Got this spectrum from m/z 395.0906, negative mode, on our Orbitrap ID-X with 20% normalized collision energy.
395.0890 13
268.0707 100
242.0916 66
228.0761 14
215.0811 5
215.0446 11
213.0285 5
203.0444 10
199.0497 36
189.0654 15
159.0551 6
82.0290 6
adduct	[M-H]-
candidate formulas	C11H27ClFN4O2PS2 (-1.7 ppm), C20H17ClN4O3 (-2.6 ppm), C19H22FO4PS (+4.6 ppm); 103 CHNOPSFCl formulas within 5 ppm
formula	C20H17ClN4O3
fragments	268.0707 C14H10N3O3-, 242.0916 C13H12N3O2-, 228.0761 C12H10N3O2-, 215.0446 C11H7N2O3-, 199.0497 C11H7N2O2-, 189.0654 C10H9N2O2-, 159.0551 C9H7N2O-, 82.0290 C4H4NO-
rdbe	14
smiles	O=C(Cn1c(=O)cnc2cc(C(=O)NC3CC3)ccc21)Nc1ccc(Cl)cc1
